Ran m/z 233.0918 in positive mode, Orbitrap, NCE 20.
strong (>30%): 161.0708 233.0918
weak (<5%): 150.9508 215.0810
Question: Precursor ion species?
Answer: [M+H]+
Question: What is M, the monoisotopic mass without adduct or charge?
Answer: 232.0848
Question: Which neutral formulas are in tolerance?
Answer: C10H14F2N2S (-0.2 ppm), C12H12N2O3 (-1.2 ppm), C7H12F4N2O2 (+4.5 ppm); 7 CHNOPSFCl formulas within 5 ppm
Question: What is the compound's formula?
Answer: C12H12N2O3
Question: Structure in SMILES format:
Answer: Cc1nc2ccccc2c(=O)n1C(C)C(=O)O
